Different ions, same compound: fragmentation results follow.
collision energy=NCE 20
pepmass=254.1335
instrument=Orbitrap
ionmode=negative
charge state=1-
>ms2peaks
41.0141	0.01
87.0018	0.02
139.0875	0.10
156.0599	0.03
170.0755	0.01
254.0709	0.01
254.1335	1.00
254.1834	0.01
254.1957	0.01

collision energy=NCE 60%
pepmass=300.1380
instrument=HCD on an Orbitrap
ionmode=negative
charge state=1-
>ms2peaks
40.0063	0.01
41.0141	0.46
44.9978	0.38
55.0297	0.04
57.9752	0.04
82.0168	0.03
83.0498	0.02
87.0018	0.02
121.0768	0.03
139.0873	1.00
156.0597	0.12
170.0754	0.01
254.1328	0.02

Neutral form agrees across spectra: 255.1408 from 254.1335 as [M-H]-; 255.1398 from 300.1380 as [M+HCOO]-.
- What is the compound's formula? C12H21N3OS
- Main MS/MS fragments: from the [M+HCOO]- precursor, 156.0597 C6H10N3S-
- In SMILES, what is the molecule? CC(C)(C)c1nsc(NCC2(O)CCCC2)n1
